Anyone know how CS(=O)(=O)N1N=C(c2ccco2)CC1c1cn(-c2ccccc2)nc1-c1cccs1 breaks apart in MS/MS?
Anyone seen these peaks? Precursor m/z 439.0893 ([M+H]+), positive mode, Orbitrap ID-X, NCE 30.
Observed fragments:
          m/z интенсивность     отнесение
-----------------------------------------
      81.0331            31
     135.0550            54      C7H7N2O+
     196.0753            61
     213.0335            35
     227.0637           121    C13H11N2S+
     299.1182           999
     303.0953           104
     327.1238            34
     331.0900           377   C20H15N2OS+
     332.0978            30
     360.1038           918   C20H16N4OS+
     439.0895            97 C21H19N4O3S2+
